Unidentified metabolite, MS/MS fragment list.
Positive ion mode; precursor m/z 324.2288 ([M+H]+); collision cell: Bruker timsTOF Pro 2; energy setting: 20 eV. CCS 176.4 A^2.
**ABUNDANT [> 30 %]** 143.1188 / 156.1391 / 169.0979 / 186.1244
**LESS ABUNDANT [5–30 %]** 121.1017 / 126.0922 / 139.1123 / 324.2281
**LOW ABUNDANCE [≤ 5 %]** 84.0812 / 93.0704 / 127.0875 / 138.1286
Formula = C17H29N3O3
Smiles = CC(=O)N1CCC(NC(=O)NC2(CO)CC3CCC2CC3)CC1
